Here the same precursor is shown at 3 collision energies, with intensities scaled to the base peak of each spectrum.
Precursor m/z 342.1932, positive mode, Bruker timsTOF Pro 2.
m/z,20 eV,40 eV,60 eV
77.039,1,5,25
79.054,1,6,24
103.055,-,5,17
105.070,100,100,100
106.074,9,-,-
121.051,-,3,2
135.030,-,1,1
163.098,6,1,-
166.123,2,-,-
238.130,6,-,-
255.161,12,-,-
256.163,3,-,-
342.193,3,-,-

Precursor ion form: [M+H]+. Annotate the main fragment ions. 255.161 C15H19N4+; 105.070 C8H9+; 103.055 C8H7+; 79.054 C6H7+; 77.039 C6H5+. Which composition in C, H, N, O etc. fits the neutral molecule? C18H23N5O2. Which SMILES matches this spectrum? N(CCO)(Cc1ccc(C)cc1)C(=O)Nc1nn(C(C)C)cc1C#N. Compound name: 3-[4-cyano-1-(propan-2-yl)-1H-pyrazol-3-yl]-1-(2-hydroxyethyl)-1-[(4-methylphenyl)methyl]urea.
